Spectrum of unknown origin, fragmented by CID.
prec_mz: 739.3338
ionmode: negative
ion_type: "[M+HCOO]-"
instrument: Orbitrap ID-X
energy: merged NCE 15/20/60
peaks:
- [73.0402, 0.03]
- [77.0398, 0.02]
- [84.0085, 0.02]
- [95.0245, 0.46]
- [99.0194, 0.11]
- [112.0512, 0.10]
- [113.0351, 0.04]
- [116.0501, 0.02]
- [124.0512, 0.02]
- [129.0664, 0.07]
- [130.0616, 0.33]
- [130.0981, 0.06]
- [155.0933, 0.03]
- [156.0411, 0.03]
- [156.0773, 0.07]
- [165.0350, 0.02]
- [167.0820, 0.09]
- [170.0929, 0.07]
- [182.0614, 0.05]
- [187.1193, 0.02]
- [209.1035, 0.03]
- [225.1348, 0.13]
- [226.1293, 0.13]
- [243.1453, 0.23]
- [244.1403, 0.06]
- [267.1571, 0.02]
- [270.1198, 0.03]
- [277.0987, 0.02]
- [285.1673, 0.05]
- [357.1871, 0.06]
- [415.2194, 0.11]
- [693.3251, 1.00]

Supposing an [M+HCOO]- ion, M works out to 739.3338 - 44.9982 = 694.3356 Da.
Elemental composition C33H43FN10O6 (+0.7 ppm, RDBE 17), picked from 404 formulas within 5 ppm.
Taking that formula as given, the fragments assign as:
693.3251 C33H42FN10O6-, loss of formic acid from the adduct (CH2O2)
167.0820 C8H11N2O2-, loss of C26H33FN8O6
130.0616 C4H8N3O2-, loss of C30H36FN7O6
129.0664 C5H9N2O2-, loss of C29H35FN8O6
112.0512 C4H6N3O-, loss of C30H38FN7O7
99.0194 C3H3N2O2-, loss of C31H41FN8O6
95.0245 C4H3N2O-, loss of C30H41FN8O7
Fragment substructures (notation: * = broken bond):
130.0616 *NCC(=O)NC(*)C(N)=O
The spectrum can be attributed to Nemifitide, C33H43FN10O6, NC(=O)C(Cc1c[nH]c2ccccc12)NC(=O)CNC(=O)C(CCCN=C(N)N)NC(=O)C1CC(O)CN1C(=O)C(N)Cc1ccc(F)cc1.
